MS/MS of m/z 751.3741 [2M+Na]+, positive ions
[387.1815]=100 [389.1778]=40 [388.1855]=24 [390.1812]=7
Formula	C20H29ClN2O2
Instrument	Bruker timsTOF Pro 2
Collision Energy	40 eV
Ccs	280.5
